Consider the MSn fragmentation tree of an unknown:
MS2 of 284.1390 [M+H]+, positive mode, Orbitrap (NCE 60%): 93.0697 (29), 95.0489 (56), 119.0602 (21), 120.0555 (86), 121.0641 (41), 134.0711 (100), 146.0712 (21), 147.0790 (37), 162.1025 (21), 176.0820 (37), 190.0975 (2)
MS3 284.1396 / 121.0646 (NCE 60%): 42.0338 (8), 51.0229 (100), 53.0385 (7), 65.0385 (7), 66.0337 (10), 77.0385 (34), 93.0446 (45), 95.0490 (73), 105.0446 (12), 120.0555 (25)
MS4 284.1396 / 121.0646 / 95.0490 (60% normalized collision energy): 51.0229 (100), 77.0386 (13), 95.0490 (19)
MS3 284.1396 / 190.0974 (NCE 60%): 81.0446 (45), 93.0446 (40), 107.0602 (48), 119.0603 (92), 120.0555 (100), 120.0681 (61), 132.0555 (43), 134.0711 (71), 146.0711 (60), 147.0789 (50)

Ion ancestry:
C16H18N3O2+, minus C8H9N3O gives C8H9O+, minus C2H2 gives C6H7O+
C16H18N3O2+, minus C6H6O gives C10H12N3O+
Formula	C16H17N3O2
Smiles	CC(Oc1ccccc1)C(=O)Nc1nccnc1C1CC1
